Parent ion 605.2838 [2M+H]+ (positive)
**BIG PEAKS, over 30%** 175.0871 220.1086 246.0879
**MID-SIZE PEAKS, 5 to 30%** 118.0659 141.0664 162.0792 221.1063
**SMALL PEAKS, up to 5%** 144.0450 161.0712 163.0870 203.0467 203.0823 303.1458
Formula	C15H18N4O3
Precursor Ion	C30H37N8O6+
Fragments	246.0879 C12H12N3O3+, 220.1086 C11H14N3O2+, 175.0871 C10H11N2O+, 141.0664 C6H9N2O2+, 118.0659 C8H8N+
Smiles	CN1Cc2c(NCC(=O)NC(=O)NC3CC3)cccc2C1=O
Instrument	Bruker timsTOF Pro 2
Collision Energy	60 eV
Ccs	223.0
